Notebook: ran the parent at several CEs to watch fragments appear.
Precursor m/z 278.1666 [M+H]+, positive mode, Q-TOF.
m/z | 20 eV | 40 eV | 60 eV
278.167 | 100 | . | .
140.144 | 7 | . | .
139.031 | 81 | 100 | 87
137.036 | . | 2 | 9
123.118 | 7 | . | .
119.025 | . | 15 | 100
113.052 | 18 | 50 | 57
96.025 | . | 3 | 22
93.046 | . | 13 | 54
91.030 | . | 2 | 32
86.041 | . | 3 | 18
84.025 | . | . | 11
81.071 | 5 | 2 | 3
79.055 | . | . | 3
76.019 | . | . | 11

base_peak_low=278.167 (C15H21FN3O+); base_peak_high=119.025 (C6H3N2O+)
Question: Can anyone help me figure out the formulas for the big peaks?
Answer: 139.031 C6H4FN2O+, 119.025 C6H3N2O+, 113.052 C5H6FN2+, 96.025 C5H3FN+
Question: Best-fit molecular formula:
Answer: C15H20FN3O
Question: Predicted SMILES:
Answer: O=C(Nc1ccc(F)nc1)NC1CCCC(C2CC2)C1
